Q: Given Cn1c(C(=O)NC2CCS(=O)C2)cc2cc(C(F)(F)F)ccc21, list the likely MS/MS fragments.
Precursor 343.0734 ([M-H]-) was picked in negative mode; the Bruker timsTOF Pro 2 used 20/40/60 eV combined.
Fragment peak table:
Ion at 94.030, int. 4 | Ion at 178.048, int. 9 | Ion at 196.038, int. 24 | Ion at 198.054, int. 74 | Ion at 241.059, int. 9 | Ion at 343.074, int. 100
